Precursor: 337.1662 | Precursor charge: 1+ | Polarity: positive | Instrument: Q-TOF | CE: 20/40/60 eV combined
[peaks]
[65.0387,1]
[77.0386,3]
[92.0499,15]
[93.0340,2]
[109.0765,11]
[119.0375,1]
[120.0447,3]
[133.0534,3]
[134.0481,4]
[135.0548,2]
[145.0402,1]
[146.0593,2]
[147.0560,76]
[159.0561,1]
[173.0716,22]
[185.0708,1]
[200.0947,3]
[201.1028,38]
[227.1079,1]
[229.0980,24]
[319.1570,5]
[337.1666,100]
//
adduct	[M+H]+
neutral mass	336.1586
fragments	229.0980 C13H13N2O2+, 201.1028 C12H13N2O+, 173.0716 C10H9N2O+, 147.0560 C8H7N2O+, 92.0499 C6H6N+
diagnostic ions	77.0386 = phenyl
formula	C19H20N4O2
rdbe	12
groups	amide, aniline nitrogen, benzene ring, pyridine, piperidine
smiles	O=C(NCc1ccccn1)C1CCN(c2nc3ccccc3o2)CC1
